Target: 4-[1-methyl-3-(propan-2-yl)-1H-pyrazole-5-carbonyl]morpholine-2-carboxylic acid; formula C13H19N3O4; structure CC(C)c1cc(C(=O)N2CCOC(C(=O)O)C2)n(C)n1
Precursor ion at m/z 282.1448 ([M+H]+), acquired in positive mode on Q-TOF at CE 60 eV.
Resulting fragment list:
strong (>30%): 109.0405 [C5H5N2O+] 151.0877 [C8H11N2O+]
medium (5-30%): 135.0566 [C7H7N2O+] 108.0691 [C6H8N2+] 81.0454 [C4H5N2+] 136.0638 [C7H8N2O+] 137.0719 [C7H9N2O+] 86.0612 [C4H8NO+] 137.1080 123.0924 [C7H11N2+] 83.0611 [C4H7N2+] 107.0629 [C6H7N2+]
